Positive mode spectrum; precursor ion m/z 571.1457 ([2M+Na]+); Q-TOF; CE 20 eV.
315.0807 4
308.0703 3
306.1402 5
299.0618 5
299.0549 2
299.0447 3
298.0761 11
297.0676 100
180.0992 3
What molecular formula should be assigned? C14H14N2O2S.
